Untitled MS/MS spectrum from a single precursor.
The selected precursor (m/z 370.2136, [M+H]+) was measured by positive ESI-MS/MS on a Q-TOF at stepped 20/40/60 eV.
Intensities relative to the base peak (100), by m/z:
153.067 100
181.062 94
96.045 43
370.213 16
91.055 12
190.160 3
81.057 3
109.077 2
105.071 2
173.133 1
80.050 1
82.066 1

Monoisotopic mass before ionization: 369.2052
What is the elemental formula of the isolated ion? C21H28N3O3+
Major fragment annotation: 181.062 C8H9N2O3+; 153.067 C7H9N2O2+; 91.055 C7H7+
m/z 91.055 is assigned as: C7H7+
The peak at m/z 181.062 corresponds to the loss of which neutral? C13H19N
Which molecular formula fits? C21H27N3O3
Degree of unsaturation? 10
Which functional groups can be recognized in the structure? amide, benzene ring, pyrimidine
Connectivity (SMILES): C(NC(=O)Cn1c(=O)c(C)cn(C)c1=O)C1(c2ccccc2)CCCCC1
